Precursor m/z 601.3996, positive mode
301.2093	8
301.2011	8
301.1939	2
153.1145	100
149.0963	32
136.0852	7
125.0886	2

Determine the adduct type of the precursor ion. [2M+H]+. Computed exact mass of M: 300.1950. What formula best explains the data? C17H24N4O. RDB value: 8. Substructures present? methoxy; secondary amine; benzene ring. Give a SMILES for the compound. COc1ccc(C)cc1C(C)NCc1nnc(C2CC2)n1C. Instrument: Bruker timsTOF Pro 2. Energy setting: 40 eV.
